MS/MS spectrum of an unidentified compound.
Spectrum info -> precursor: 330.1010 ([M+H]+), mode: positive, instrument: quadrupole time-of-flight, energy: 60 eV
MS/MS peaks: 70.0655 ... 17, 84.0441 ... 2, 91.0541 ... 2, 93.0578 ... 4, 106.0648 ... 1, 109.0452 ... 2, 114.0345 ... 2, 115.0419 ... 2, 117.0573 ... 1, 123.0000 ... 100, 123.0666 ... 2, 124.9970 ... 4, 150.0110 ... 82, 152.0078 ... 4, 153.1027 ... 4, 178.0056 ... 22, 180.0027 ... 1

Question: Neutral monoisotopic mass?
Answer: 329.0931
Question: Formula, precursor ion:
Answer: C17H17ClN3O2+
Question: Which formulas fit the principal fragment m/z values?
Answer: 178.0056 C9H5ClNO+, 153.1027 C8H13N2O+, 150.0110 C8H5ClN+, 93.0578 C6H7N+, 70.0655 C4H8N+
Question: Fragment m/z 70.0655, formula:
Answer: C4H8N+
Question: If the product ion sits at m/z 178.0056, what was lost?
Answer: C8H12N2O
Question: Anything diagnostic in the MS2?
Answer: 70.0655 = pyrrolinium (proline/pyrrolidine immonium)
Question: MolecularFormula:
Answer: C17H16ClN3O2
Question: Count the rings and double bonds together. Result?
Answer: 11
Question: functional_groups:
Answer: amide, benzene ring, indole, pyrrolidine, aryl chloride
Question: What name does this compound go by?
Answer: 3-chloro-2-[2-(5-methyl-1,2-oxazol-3-yl)pyrrolidine-1-carbonyl]-1H-indole
Question: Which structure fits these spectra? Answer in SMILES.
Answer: c1c(C2CCCN2C(=O)c2[nH]c3ccccc3c2Cl)noc1C
